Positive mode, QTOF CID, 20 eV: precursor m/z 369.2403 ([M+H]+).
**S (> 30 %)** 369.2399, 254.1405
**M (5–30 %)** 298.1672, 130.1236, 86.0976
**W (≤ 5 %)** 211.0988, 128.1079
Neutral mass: 368.2325. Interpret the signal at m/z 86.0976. C5H12N+. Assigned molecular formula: C20H28N6O. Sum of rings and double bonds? 10. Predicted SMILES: CN(CC(O)CN1CCC(c2nccc(-c3cncnc3)n2)CC1)C1CC1.
